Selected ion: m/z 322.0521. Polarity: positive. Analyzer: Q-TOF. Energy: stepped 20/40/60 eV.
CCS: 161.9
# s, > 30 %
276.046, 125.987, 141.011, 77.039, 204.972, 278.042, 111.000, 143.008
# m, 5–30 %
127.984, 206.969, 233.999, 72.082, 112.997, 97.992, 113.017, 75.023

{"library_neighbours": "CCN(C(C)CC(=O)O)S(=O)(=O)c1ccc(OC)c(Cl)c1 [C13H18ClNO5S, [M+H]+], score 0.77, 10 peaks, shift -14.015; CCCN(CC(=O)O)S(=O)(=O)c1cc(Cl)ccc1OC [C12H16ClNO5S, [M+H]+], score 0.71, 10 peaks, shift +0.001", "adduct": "[M+H]+", "candidate_formulas": "C15H9F2NO5 (-0.2 ppm), C10H12F5NO3S (-3.1 ppm), C12H16ClNO5S (+3.3 ppm), C8H14F2NO8P (+7.2 ppm); 78 CHNOPSFCl formulas within 10 ppm", "formula": "C12H16ClNO5S", "fragments": "276.046 C11H15ClNO3S+; 141.011 C7H6ClO+; 77.039 C6H5+", "diagnostic_ions": "77.039 = phenyl", "rdbe": "5", "groups": "carboxylic acid, methoxy, sulfonamide, benzene ring, aryl chloride", "smiles": "CCCN(CC(=O)O)S(=O)(=O)c1cc(OC)ccc1Cl"}
